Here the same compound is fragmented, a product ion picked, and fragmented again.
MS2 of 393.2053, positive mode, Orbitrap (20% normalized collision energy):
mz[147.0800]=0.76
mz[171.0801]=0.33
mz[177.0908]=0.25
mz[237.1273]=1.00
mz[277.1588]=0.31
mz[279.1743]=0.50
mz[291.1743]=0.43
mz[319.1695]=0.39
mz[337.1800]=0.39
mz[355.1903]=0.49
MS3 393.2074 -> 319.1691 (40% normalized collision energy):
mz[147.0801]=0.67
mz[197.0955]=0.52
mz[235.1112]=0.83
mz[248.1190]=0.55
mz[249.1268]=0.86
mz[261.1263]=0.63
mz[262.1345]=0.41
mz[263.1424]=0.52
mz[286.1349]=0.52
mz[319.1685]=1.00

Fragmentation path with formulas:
C22H30FO5+ -(FH7O3)-> C22H23O2+
{"adduct": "[M+H]+", "formula": "C22H29FO5", "class": "Hydroxysteroids", "smiles": "CC1CC2C3CCC4=CC(=O)C=CC4(C)C3(F)C(O)CC2(C)C1(O)C(=O)CO"}
